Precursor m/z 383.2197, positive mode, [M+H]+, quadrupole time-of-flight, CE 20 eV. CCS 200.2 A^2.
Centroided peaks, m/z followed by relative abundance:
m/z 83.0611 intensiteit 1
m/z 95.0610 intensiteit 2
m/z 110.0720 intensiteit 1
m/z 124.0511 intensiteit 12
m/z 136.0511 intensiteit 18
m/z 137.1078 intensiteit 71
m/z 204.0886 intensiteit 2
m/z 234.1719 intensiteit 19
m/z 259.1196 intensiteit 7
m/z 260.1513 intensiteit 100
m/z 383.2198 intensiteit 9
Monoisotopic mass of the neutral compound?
382.2117
Base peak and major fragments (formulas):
260.1513 C13H18N5O+; 234.1719 C12H20N5+; 137.1078 C8H13N2+; 136.0511 C6H6N3O+; 124.0511 C5H6N3O+
m/z 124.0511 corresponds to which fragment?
C5H6N3O+
Proposed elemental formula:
C20H26N6O2
Functional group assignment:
amide, methoxy, aniline nitrogen, benzene ring, pyrazole
Enter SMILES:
COc1ccccc1NC(=O)c1c(C)n[nH]c1NCc1ccnn1CC(C)C
